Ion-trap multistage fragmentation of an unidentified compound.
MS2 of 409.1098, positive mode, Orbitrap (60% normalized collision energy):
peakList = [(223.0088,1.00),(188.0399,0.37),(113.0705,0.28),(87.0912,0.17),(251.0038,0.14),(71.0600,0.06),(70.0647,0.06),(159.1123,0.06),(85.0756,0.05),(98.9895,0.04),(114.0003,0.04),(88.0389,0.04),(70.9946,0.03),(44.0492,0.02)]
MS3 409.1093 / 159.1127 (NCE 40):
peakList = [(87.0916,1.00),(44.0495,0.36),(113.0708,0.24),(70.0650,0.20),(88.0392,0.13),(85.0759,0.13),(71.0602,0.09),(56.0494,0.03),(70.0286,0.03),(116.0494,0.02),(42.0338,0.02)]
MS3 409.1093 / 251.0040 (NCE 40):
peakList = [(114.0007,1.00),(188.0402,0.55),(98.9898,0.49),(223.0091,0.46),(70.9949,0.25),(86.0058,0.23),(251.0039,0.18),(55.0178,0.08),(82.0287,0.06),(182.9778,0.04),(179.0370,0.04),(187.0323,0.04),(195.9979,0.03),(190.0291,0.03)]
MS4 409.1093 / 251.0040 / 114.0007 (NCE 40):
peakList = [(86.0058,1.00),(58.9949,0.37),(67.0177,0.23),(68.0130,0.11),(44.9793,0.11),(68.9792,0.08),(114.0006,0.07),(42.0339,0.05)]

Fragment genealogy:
C18H22ClN4O3S+, minus C11H7ClN2OS gives C7H15N2O2+
C18H22ClN4O3S+, minus C7H14N2O2 gives C11H8ClN2OS+
adduct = [M+H]+
formula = C18H21ClN4O3S
smiles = CCOC(=O)N1CCN(C(=O)Cc2csc(Nc3cccc(Cl)c3)n2)CC1
